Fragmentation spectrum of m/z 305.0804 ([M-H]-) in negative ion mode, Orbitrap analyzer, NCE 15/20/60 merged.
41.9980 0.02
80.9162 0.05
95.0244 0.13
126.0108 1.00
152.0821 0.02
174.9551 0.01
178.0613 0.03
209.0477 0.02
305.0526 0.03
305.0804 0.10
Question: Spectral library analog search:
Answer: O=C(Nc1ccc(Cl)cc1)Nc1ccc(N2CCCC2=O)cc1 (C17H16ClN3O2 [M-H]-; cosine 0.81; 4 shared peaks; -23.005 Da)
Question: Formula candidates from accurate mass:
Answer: C9H16Cl2N8 (+0.6 ppm), C10H20ClFO7 (-1.6 ppm), C14H15ClN4O2 (-2.2 ppm); 34 CHNOPSFCl formulas within 5 ppm
Question: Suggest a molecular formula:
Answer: C14H15ClN4O2
Question: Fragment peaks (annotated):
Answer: 95.0244 C4H3N2O-
Question: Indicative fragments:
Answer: 41.9980 = cyanate
Question: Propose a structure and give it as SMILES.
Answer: n1cccc(=O)n1CCCNC(=O)Nc1ccc(Cl)cc1
